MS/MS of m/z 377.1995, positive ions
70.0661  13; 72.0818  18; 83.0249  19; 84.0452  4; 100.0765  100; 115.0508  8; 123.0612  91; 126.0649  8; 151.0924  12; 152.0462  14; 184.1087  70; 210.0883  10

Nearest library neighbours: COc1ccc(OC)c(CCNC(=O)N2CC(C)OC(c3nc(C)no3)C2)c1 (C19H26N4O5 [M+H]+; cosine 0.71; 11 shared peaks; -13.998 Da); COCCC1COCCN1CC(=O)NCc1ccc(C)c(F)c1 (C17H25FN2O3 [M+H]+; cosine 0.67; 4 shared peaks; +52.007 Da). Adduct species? [M+H]+. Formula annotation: C19H25FN4O3. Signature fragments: 100.0765 = methylene-morpholinium. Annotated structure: Cc1noc(C2CN(C(=O)NC(C)Cc3ccc(F)cc3C)CC(C)O2)n1. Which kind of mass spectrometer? Bruker timsTOF Pro 2. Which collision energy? 40 eV. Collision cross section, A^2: 187.9.
